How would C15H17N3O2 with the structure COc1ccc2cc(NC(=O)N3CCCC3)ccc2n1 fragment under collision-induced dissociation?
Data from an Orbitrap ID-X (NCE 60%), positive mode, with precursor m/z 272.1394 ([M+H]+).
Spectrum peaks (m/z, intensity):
m/e | 55.0542 | 72.0808 | 130.0526 | 141.0447 | 158.0474 | 159.0552 | 169.0397 | 186.0425 | 187.0503 | 201.0659
relative abundance | 3 | 2 | 3 | 7 | 16 | 2 | 68 | 100 | 48 | 55
